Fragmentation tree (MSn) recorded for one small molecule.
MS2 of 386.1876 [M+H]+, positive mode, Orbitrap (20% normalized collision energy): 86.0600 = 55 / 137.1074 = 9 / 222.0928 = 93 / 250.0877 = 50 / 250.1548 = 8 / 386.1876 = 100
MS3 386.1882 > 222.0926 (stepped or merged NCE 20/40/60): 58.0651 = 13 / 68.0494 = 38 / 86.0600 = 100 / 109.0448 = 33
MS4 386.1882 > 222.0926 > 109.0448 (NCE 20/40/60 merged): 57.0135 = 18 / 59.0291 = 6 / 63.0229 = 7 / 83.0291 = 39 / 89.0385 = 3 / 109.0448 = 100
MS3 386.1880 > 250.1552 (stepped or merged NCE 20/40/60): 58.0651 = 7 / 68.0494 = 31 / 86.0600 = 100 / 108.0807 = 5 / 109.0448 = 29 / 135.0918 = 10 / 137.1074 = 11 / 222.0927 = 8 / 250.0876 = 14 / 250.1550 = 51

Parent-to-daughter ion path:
C21H25FN3O3+ -(C9H12N2O)-> C12H13FNO2+ -(C5H7NO2)-> C7H6F+
C21H25FN3O3+ -(C8H5FO)-> C13H20N3O2+
Formula	C21H24FN3O3
Smiles	CCc1cnccc1CNC(=O)C1CC(O)CN1C(=O)Cc1ccccc1F
